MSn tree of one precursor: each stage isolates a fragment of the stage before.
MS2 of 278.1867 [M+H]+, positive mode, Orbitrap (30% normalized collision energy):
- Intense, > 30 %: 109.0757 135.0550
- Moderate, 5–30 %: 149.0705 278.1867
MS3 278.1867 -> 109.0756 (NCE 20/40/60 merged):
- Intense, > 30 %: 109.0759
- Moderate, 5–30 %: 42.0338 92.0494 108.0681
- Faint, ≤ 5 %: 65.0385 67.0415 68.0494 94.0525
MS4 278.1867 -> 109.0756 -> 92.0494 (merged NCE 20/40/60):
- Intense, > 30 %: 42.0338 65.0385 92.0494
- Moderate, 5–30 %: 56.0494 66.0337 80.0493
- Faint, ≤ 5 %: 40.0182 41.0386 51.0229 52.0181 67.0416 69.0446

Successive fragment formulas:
C15H24N3O2+ -(C9H15NO2)-> C6H9N2+ -(H3N)-> C6H6N+
Q: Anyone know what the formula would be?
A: C15H23N3O2
Q: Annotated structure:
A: Cc1cc(NC(=O)NC2CC(C)(C)OC2(C)C)ccn1
